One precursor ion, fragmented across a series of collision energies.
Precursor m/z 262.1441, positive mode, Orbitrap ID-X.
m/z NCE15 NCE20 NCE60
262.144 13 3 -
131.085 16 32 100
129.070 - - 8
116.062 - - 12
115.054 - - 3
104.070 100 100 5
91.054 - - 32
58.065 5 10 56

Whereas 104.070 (C4H10NO2+) is the most intense fragment under gentle conditions, 131.085 (C10H11+) prevails under harsh ones.
adduct	[M+H]+
fragments	131.085 C10H11+, 116.062 C9H8+, 104.070 C4H10NO2+, 91.054 C7H7+, 58.065 C3H8N+
formula	C15H19NO3
smiles	CCN(CC(=O)O)C(=O)Cc1ccc2c(c1)CCC2
